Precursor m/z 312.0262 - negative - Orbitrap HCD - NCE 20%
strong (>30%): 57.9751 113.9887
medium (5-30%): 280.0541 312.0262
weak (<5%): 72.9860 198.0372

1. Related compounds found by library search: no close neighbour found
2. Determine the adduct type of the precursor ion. [M-H]-
3. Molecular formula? C15H11N3OS2
4. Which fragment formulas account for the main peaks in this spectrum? 280.0541 C15H10N3OS-; 113.9887 C3H2N2OS-
5. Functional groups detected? aniline nitrogen, benzene ring
6. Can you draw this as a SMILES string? S=c1[nH]nc(CN2c3ccccc3Sc3ccccc32)o1
